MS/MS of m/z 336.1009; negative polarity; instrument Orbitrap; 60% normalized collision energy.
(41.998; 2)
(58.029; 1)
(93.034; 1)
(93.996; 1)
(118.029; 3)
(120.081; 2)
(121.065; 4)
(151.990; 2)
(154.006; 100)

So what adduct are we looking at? [M-H]-
Candidate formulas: C17H20ClNO4 (+0.3 ppm), C10H19F4N3O3S (-0.4 ppm), C9H22Cl2FN5O3 (-0.6 ppm), C15H16FN3O5 (+2.3 ppm), C18H16ClN5 (-3.7 ppm); 34 CHNOPSFCl formulas within 5 ppm
Assigned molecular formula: C17H20ClNO4
Top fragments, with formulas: 154.006 C7H5ClNO-, 121.065 C8H9O-
2D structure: COc1ccc(C(NC(=O)CC2=CCCCC2)C(=O)O)cc1Cl
